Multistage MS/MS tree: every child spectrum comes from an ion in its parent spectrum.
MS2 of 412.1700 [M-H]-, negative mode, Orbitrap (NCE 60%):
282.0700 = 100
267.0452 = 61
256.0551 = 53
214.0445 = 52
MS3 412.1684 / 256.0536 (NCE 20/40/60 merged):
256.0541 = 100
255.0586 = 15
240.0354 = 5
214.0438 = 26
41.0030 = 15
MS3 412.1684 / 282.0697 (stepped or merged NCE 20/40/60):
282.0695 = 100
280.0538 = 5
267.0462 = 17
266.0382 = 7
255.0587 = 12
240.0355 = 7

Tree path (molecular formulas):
C22H26N3O3S-, minus C9H16O2 gives C13H10N3OS-
C22H26N3O3S-, minus C7H14O2 gives C15H12N3OS-
Top-ranked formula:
C22H27N3O3S
What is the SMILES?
N(c1cc(=O)n(C)c2ccc(-c3cncs3)cc12)C1CCC(OCCOC)CC1
Name:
CD38 inhibitor 1
